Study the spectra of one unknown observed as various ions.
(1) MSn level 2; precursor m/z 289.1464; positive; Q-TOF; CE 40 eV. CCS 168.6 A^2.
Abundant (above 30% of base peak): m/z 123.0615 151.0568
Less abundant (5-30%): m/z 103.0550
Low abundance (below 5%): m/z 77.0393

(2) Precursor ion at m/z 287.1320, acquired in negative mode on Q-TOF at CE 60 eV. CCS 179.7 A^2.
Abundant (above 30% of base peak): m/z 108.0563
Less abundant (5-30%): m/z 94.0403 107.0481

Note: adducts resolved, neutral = 288.1391 from 289.1464 as [M+H]+; 288.1393 from 287.1320 as [M-H]-.
- Formula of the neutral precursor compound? C15H17FN4O
- Note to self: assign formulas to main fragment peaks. from the [M+H]+ precursor, 151.0568 C9H8FO+; 123.0615 C8H8F+
- Predicted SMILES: Cc1cc(C(=O)N2CCC(c3nnc[nH]3)C2)cc(C)c1F
- What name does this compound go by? 3-[1-(4-fluoro-3,5-dimethylbenzoyl)pyrrolidin-3-yl]-4H-1,2,4-triazole
